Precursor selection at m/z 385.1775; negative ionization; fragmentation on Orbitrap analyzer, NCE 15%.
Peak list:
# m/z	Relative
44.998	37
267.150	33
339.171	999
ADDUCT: [M+HCOO]-
FORMULA: C20H24N2O3
FRAGMENTS: 339.171 C20H23N2O3-, 267.150 C17H19N2O-
RDBE: 10
SMILES: CC(=O)Nc1cccc(NC(=O)C(C)Oc2ccc(C(C)C)cc2)c1
